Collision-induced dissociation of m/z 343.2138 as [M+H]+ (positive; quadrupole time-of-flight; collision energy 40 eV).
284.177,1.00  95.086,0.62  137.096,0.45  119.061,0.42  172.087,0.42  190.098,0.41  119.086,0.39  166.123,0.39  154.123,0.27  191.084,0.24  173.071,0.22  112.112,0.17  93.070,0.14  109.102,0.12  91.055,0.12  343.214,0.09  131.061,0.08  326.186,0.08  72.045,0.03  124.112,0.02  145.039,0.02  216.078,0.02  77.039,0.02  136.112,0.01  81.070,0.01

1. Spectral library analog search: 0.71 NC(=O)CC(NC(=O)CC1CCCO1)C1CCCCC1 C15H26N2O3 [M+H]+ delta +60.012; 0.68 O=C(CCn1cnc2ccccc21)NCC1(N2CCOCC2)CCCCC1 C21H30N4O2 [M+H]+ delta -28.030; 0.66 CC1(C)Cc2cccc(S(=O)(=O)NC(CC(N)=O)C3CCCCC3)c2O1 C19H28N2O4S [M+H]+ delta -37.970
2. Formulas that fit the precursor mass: C19H26N4O2 (+2.8 ppm), C13H28F2N4O4 (-3.9 ppm), C12H31N4O5P (+9.7 ppm); 33 CHNOPSFCl formulas within 10 ppm
3. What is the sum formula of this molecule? C19H26N4O2
4. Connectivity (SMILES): NC(=O)CC(NC(=O)CCn1cnc2ccccc21)C1CCCCC1
5. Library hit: 3-[3-(1H-1,3-benzodiazol-1-yl)propanamido]-3-cyclohexylpropanamide
